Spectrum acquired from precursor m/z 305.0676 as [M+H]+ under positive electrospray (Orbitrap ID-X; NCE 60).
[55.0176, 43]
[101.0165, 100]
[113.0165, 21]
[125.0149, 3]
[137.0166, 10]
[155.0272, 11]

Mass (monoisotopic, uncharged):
304.0606
Elemental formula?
C11H11F3N4OS
Tentative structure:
Cc1cc(C(F)(F)F)nn1CCC(=O)Nc1nccs1
Proper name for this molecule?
3-[5-methyl-3-(trifluoromethyl)-1H-pyrazol-1-yl]-N-(1,3-thiazol-2-yl)propanamide
